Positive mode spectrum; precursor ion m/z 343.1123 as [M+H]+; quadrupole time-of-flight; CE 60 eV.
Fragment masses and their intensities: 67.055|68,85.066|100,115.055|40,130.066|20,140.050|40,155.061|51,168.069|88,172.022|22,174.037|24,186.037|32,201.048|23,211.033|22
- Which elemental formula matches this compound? C18H18N2O3S
- Functional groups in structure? amide; nitrile; benzene ring; thiophene
- Translate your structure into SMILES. N#Cc1cc(-c2ccccc2)sc1NC(=O)COCC1CCCO1
- Chemical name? N-(3-cyano-5-phenylthiophen-2-yl)-2-[(oxolan-2-yl)methoxy]acetamide
